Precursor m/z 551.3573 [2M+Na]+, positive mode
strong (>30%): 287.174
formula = C15H24N2O2
fragments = 287.174 C15H24N2NaO2+
rdbe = 5
instrument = Bruker timsTOF Pro 2
collision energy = 20 eV
ccs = 230.8
